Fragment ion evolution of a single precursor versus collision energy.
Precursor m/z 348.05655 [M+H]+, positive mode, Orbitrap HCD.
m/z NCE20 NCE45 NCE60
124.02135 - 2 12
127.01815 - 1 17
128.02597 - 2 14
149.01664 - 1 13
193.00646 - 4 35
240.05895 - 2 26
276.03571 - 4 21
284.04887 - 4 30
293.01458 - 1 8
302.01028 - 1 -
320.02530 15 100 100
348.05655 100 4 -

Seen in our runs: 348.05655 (C16H15ClN3O2S+) tops the low-energy scan, 320.02530 (C14H11ClN3O2S+) tops the high-energy scan.
Question: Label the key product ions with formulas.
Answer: 320.02530 C14H11ClN3O2S+, 284.04887 C14H10N3O2S+, 276.03571 C13H11ClN3S+, 240.05895 C13H10N3S+, 193.00646 C8H5N2O2S+, 149.01664 C7H5N2S+, 128.02597 C6H7ClN+
Question: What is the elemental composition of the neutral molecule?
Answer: C16H14ClN3O2S
Question: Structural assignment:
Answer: CCOC(=O)c1sc2ncnc(Nc3ccc(Cl)cc3)c2c1C
